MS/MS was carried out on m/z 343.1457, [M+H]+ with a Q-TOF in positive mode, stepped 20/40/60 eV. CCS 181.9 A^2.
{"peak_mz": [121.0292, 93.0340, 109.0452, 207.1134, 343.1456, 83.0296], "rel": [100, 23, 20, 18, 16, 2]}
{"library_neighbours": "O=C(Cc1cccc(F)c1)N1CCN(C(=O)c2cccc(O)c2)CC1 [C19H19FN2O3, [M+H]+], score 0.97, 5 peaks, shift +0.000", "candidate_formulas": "C20H23O3P (-0.2 ppm), C19H19FN2O3 (+1.3 ppm), C14H23ClN6S (-2.7 ppm), C12H24FN2O6P (+8.2 ppm), C16H29Cl2FS (+9.7 ppm); 64 CHNOPSFCl formulas within 10 ppm", "formula": "C19H19FN2O3", "fragments": "109.0452 C7H6F+; 93.0340 C6H5O+", "diagnostic_ions": "109.0452 = fluorobenzyl", "rdbe": "11", "name": "2-(4-fluorophenyl)-1-[4-(3-hydroxybenzoyl)piperazin-1-yl]ethan-1-one", "smiles": "O=C(Cc1ccc(F)cc1)N1CCN(C(=O)c2cccc(O)c2)CC1"}
